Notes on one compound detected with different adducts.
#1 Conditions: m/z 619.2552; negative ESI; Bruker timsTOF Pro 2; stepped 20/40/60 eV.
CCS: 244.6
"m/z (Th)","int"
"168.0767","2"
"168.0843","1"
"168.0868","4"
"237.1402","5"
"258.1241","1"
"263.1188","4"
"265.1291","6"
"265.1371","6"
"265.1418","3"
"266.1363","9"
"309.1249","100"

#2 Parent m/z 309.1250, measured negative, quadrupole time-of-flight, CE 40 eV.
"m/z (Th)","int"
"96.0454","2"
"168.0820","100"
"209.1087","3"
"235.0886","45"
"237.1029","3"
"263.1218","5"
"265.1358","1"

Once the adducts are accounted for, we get 310.1312 from 619.2552 as [2M-H]-, 310.1323 from 309.1250 as [M-H]-.
formula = C18H18N2O3
fragments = from the [M-H]- precursor, 263.1218 C17H15N2O-; 235.0886 C15H11N2O-; 168.0820 C12H10N-
smiles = C1CCN(C(=O)c2ccc(-c3ccccc3)nc2C)C1C(=O)O
